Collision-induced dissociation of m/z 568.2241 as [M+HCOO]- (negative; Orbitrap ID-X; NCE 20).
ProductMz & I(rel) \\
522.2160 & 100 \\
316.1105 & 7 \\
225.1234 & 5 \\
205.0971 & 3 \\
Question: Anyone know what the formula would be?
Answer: C27H33N5O4S
Question: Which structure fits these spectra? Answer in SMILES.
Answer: C1C(O)CC(C(=O)NCc2ccc(-c3scnc3C)cc2)N1C(=O)C(NC(=O)C1(C#N)CC1)C(C)(C)C
